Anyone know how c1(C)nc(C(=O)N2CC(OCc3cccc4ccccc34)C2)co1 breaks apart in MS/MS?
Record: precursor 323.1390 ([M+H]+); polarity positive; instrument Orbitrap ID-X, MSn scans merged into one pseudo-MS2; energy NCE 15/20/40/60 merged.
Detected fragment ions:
msms = [(54.034, 11, "C3H4N+"), (115.054, 39), (126.046, 6, "C10H6+"), (128.034, 34), (139.050, 24, "C6H7N2O2+"), (141.070, 100, "C11H9+"), (150.046, 12, "C12H6+"), (152.062, 39, "C12H8+"), (155.085, 8, "C12H11+"), (165.070, 24, "C13H9+"), (166.078, 6, "C13H10+"), (167.085, 71, "C13H11+"), (169.061, 7, "C7H9N2O3+"), (176.062, 11), (177.070, 7, "C14H9+"), (178.078, 55, "C14H10+"), (179.085, 80, "C14H11+"), (197.096, 7, "C14H13O+"), (293.129, 7, "C18H17N2O2+"), (323.139, 6, "C19H19N2O3+")]
